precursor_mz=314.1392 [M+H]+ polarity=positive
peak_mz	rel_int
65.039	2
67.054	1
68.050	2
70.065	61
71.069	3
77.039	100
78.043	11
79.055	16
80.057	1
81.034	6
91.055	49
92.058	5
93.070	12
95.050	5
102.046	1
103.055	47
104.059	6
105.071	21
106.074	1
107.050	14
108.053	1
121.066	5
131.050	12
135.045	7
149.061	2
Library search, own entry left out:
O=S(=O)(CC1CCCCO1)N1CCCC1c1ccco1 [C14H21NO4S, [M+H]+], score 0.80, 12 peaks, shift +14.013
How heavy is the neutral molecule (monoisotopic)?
313.1314
Which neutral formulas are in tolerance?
C11H19N7O2S (-0.5 ppm), C18H19NO4 (+1.6 ppm), C19H20FNS (+6.0 ppm), C11H24FN3O2S2 (+8.1 ppm); 37 CHNOPSFCl formulas within 10 ppm
Which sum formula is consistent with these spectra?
C18H19NO4
Key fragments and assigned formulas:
105.071 C8H9+; 103.055 C8H7+; 91.055 C7H7+; 77.039 C6H5+; 70.065 C4H8N+
Which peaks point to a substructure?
91.055 = benzyl/tropylium, 77.039 = phenyl, 70.065 = pyrrolinium (proline/pyrrolidine immonium)
Identify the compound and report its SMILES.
O=C(O)c1ccc(CCC(=O)N2CCCC2c2ccco2)cc1
Instrument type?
Bruker timsTOF Pro 2
Which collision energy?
60 eV
Collision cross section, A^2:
174.6
